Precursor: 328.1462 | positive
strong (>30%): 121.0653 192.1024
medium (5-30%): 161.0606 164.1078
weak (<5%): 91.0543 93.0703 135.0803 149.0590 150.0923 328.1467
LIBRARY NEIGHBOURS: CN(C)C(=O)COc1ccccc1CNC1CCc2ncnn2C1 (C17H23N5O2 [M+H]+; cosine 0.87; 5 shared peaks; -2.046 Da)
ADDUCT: [M+H]+
CANDIDATE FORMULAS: C19H22NO2P (+0.3 ppm), C18H18FN3O2 (+1.9 ppm), C8H22ClN9OS (+10.0 ppm); 42 CHNOPSFCl formulas within 10 ppm
FORMULA: C18H18FN3O2
FRAGMENTS: 192.1024 C11H14NO2+, 161.0606 C10H9O2+, 149.0590 C9H9O2+, 121.0653 C8H9O+
DIAGNOSTIC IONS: 91.0543 = benzyl/tropylium
GROUPS: amide; aniline nitrogen; nitrile; benzene ring; aryl fluoride
SMILES: CN(C)C(=O)COc1cccc(CNc2cccc(F)c2C#N)c1
INSTRUMENT: Bruker timsTOF Pro 2
COLLISION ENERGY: 20 eV
CCS: 171.8
